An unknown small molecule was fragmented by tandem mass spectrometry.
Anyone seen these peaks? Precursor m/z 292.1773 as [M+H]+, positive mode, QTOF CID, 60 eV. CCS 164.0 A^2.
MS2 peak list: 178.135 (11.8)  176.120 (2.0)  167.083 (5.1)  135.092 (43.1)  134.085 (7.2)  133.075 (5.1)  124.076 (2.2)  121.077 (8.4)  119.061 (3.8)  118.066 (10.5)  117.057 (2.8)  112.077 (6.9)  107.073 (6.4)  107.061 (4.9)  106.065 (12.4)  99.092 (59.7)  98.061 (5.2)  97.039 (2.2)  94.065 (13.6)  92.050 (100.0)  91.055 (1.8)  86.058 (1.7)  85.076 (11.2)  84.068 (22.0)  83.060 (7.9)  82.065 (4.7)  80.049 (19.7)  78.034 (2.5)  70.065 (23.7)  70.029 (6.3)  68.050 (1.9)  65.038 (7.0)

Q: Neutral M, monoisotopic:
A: 291.1695
Q: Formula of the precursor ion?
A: C14H22N5O2+
Q: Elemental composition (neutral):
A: C14H21N5O2
Q: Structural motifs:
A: amide; tertiary amine; urea; pyridine; piperazine
Q: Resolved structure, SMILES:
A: NC(=O)NCCC(=O)N1CCN(Cc2ccccn2)CC1
